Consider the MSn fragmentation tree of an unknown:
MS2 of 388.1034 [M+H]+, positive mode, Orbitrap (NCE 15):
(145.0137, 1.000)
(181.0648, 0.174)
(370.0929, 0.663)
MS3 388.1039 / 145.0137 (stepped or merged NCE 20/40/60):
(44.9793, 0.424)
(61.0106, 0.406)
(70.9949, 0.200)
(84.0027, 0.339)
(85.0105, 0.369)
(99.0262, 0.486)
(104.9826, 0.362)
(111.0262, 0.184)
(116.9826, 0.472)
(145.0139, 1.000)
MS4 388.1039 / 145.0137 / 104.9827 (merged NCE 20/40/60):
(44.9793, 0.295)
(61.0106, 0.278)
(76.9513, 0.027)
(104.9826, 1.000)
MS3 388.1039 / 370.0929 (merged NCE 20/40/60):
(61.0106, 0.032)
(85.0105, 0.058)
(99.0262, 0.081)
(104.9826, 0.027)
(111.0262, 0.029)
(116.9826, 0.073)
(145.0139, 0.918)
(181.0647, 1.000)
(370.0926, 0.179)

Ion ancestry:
C20H22NO3S2+, minus C14H13NO3 gives C6H9S2+, minus C3H4 gives C3H5S2+
C20H22NO3S2+, minus H2O gives C20H20NO2S2+
Formula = C20H21NO3S2
Smiles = O=C(NCC1(O)CSCCSC1)C1c2ccccc2Oc2ccccc21
